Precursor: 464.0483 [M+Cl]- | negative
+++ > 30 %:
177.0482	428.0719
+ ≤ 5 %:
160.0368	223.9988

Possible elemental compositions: C18H18F3N3O2S2 (-0.8 ppm), C11H18F2N7O5PS (-1.6 ppm), C25H17Cl2N3 (-2.5 ppm); 136 CHNOPSFCl formulas within 5 ppm. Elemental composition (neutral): C18H18F3N3O2S2. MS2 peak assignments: 428.0719 C18H17F3N3O2S2-. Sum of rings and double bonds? 10. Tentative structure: c1ccc(S(=O)(=O)NCCn2nc(C)c(-c3ccsc3)c2C)cc1C(F)(F)F. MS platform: Orbitrap ID-X. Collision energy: merged NCE 15/20/60.
